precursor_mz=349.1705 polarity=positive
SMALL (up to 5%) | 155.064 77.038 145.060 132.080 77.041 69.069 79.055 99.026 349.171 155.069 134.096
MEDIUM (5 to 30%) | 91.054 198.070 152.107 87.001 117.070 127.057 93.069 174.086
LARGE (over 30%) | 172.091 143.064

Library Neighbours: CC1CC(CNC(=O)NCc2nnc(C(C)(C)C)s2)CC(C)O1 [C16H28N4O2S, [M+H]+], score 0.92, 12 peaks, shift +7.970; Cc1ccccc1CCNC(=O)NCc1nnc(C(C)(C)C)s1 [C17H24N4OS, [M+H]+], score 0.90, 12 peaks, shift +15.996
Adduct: [M+H]+
Formula: C17H24N4O2S
Precursor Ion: C17H25N4O2S+
Fragments: 172.091 C7H14N3S+, 143.064 C6H11N2S+, 91.054 C7H7+
Groups: alcohol; urea; benzene ring
Smiles: CC(C)(C)c1nnc(CNC(=O)NC(CO)Cc2ccccc2)s1
Instrument: Bruker timsTOF Pro 2
Collision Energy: stepped 20/40/60 eV
Ccs: 183.9
